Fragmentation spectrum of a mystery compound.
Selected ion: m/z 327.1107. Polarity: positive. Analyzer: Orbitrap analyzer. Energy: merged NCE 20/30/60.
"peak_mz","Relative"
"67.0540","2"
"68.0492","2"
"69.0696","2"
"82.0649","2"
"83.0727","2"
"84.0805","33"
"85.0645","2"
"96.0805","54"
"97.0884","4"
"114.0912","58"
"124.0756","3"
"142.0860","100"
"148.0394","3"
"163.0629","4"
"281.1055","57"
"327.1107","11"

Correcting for [M+H]+, the parent compound comes out at 327.1107 - 1.0073 = 326.1034 Da.
Taking C15H19ClN2O4 from the 30 candidates at 5 ppm (+0.3 ppm error, RDBE 7).
Product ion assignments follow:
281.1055 C14H18ClN2O2+, loss of formic acid (or H2O + CO) (CH2O2)
142.0860 C7H12NO2+, loss of C8H8ClNO2
114.0912 C6H12NO+, loss of C9H8ClNO3
96.0805 C6H10N+, loss of C9H10ClNO4
84.0805 C5H10N+, loss of C10H10ClNO4
Candidate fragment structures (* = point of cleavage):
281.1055 *C1(C)CCCN1CC(=O)Nc1ccc(OC)c(Cl)c1
142.0860 *CN1CCCC1(C)C(=O)O
114.0912 *C(=O)C1(C)CCCN1*
96.0805 *CN1CCCC1(*)C
This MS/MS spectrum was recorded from COc1ccc(NC(=O)CN2CCCC2(C)C(=O)O)cc1Cl, which has the formula C15H19ClN2O4.
